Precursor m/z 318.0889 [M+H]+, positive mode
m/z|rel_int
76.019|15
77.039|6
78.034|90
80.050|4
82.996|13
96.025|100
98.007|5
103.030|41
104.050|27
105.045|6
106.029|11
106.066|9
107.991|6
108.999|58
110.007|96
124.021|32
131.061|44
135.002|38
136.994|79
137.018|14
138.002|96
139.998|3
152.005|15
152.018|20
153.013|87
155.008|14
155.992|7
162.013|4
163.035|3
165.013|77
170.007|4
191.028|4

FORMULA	C13H14F3N3OS
FRAGMENTS	138.002 C6H4NOS+, 78.034 C5H4N+, 76.019 C5H2N+
SMILES	CCN(CC(C)C#N)C(=O)c1cccnc1SC(F)(F)F
INSTRUMENT	Bruker timsTOF Pro 2
COLLISION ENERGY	60 eV
CCS	163.7
